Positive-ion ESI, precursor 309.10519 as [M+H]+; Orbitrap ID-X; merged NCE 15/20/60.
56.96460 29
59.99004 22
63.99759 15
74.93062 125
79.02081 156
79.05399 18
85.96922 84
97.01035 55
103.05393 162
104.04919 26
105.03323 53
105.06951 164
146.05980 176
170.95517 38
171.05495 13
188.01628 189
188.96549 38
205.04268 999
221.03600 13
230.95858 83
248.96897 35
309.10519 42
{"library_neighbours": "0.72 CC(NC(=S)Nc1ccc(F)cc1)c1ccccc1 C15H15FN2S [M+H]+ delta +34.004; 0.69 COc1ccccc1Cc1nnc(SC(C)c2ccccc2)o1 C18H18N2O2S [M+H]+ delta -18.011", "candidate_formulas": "C10H20N4O3S2 (+0.7 ppm), C18H16N2OS (-1.4 ppm), C13H19F2O4P (-3.2 ppm), C14H19ClF2O3 (-3.8 ppm); 26 CHNOPSFCl formulas within 5 ppm", "formula": "C18H16N2OS", "smiles": "c1ccc(C(C)Sc2nc(=O)cc(-c3ccccc3)[nH]2)cc1"}
